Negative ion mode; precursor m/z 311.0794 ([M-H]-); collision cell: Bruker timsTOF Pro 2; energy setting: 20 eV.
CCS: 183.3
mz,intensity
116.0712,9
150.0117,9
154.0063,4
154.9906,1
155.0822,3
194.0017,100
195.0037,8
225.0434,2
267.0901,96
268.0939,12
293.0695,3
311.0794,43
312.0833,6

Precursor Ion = C14H16ClN2O4-
Formula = C14H17ClN2O4
Groups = carboxylic acid, amide, benzene ring, aryl chloride
Smiles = CC(C)N(CC(=O)O)C(=O)CNC(=O)c1cccc(Cl)c1
